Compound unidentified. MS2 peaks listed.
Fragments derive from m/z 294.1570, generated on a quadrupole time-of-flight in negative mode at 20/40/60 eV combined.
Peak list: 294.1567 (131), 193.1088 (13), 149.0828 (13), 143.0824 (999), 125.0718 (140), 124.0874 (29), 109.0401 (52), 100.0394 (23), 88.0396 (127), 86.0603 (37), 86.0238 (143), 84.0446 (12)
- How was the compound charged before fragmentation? [M-H]-
- Write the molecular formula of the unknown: C13H21N5O3
- Translate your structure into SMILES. CCc1cc(NC(=O)N2CCOC(C(=O)NC)C2)n(C)n1
